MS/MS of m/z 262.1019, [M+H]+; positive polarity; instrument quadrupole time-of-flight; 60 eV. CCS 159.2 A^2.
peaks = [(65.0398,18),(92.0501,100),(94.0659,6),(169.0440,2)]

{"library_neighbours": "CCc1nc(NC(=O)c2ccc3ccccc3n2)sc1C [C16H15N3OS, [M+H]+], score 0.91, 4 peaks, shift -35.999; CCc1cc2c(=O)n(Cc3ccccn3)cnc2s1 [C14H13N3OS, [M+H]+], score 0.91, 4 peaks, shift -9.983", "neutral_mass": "261.0936", "candidate_formulas": "C8H18F2NO4P (+1.8 ppm), C10H13F6N (-2.3 ppm), C5H17ClFN7S (+2.9 ppm), C7H14F3N3O4 (+3.8 ppm), C13H15N3OS (+4.0 ppm); 23 CHNOPSFCl formulas within 10 ppm", "formula": "C13H15N3OS", "fragments": "94.0659 C6H8N+, 92.0501 C6H6N+", "smiles": "CCc1nc(NC(=O)c2cccc(C)n2)sc1C", "name": "N-(4-ethyl-5-methyl-1,3-thiazol-2-yl)-6-methylpyridine-2-carboxamide"}
